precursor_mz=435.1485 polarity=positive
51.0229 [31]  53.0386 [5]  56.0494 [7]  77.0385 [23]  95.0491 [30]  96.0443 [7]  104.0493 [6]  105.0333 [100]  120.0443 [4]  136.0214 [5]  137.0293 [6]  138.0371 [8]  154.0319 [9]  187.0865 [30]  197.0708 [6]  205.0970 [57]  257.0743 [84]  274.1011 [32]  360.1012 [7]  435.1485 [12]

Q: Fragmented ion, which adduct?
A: [M+H]+
Q: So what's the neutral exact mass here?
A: 434.1413
Q: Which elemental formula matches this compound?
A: C23H22N4O3S
Q: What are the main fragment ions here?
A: 257.0743 C14H13N2OS+; 205.0970 C11H13N2O2+; 105.0333 C7H5O+
Q: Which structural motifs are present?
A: amide; thioether; benzene ring; pyridine
Q: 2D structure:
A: O=C(CNC(=O)c1ccccc1)NCCSc1ccc(C(=O)Nc2ccccc2)cn1
Q: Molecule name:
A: N-PHENYL-6-({2-[2-(PHENYLFORMAMIDO)ACETAMIDO]ETHYL}SULFANYL)PYRIDINE-3-CARBOXAMIDE
Q: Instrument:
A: Orbitrap ID-X, MSn scans merged into one pseudo-MS2
Q: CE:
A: NCE 20/30/40/60 merged
